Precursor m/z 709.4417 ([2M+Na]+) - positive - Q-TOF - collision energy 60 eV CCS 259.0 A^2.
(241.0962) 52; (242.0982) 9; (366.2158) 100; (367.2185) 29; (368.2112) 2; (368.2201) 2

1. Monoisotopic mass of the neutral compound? 343.2260
2. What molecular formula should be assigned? C20H29N3O2
3. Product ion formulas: 366.2158 C20H29N3NaO2+, 241.0962 C14H13N2O2+
4. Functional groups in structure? amide, urea, benzene ring, pyrrolidine
5. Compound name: 2-cyclobutyl-N-{2-[3-(dimethylcarbamoyl)phenyl]ethyl}pyrrolidine-1-carboxamide
6. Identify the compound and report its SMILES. CN(C)C(=O)c1cccc(CCNC(=O)N2CCCC2C2CCC2)c1
